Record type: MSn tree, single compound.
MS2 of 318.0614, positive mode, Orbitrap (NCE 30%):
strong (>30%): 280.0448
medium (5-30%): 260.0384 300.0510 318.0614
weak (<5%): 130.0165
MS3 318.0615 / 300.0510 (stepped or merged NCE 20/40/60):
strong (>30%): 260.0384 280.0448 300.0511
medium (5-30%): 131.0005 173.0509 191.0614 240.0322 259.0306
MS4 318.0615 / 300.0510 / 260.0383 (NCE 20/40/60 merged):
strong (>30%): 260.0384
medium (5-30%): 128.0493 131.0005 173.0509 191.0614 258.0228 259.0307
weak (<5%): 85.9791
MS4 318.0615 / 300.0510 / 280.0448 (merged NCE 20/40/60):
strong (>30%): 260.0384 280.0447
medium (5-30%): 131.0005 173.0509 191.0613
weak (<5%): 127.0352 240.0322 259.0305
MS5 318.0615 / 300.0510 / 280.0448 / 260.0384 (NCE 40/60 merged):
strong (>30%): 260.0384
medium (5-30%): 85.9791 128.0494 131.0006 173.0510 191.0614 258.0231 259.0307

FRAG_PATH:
C13H12ClF3N3O+, minus H2O gives C13H10ClF3N3+, minus F2H2 gives C13H8ClFN3+
C13H12ClF3N3O+, minus H2O gives C13H10ClF3N3+, minus FH gives C13H9ClF2N3+, minus FH gives C13H8ClFN3+
Which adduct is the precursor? [M+H]+. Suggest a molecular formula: C13H11ClF3N3O. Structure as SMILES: OC(CNc1ncc(Cl)cn1)(c1ccccc1)C(F)(F)F. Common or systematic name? 3-[(5-Chloropyrimidin-2-yl)amino]-1,1,1-trifluoro-2-phenylpropan-2-ol.
